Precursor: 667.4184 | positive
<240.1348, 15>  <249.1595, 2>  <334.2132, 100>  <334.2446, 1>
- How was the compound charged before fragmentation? [2M+H]+
- Uncharged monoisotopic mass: 333.2052
- Elemental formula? C18H27N3O3
- Formula, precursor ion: C36H55N6O6+
- Main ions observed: 334.2132 C18H28N3O3+, 240.1348 C11H18N3O3+
- Identify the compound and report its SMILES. CC(=O)N1CCN(C(=O)c2cc(C(C)C)on2)CC12CCCCC2
- MS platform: Bruker timsTOF Pro 2
- Energy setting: 20 eV
- Collision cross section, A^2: 277.3
